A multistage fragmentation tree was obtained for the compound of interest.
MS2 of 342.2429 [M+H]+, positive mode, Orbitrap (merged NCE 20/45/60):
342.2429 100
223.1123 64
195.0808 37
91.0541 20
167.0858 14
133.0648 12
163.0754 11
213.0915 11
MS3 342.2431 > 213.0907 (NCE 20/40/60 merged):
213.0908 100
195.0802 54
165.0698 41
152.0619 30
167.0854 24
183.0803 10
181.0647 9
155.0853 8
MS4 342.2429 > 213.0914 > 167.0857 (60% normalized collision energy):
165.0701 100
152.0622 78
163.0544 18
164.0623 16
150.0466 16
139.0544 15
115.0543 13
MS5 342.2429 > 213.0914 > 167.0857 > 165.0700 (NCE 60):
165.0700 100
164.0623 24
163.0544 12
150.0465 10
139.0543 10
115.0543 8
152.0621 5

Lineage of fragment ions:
C22H32NO2+ -(C8H19N)-> C14H13O2+ -(CH2O2)-> C13H11+ -(H2)-> C13H9+
Formula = C22H31NO2
Name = Desfesoterodine
Smiles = CC(C)N(CCC(c1ccccc1)c1cc(CO)ccc1O)C(C)C
